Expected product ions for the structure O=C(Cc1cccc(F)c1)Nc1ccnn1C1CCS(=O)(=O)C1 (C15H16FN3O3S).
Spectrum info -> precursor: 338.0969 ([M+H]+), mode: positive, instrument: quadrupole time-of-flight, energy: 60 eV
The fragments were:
strong (>30%): 109.0452 [C7H6F+]
medium (5-30%): 83.0299 84.0562 [C3H6N3+] 119.0165 [C4H7O2S+]
Ion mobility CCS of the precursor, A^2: 174.6
